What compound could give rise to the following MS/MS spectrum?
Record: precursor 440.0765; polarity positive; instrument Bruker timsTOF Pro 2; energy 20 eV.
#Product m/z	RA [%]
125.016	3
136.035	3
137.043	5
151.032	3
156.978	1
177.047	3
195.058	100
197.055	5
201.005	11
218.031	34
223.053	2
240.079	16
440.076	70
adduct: [M+H]+
neutral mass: 439.0679
formula: C20H22ClNO4S2
groups: amide, benzene ring, thiophene, aryl chloride
smiles: CC1CC(NC(=O)C2(c3ccccc3Cl)CCOCC2)c2ccsc2S1(=O)=O
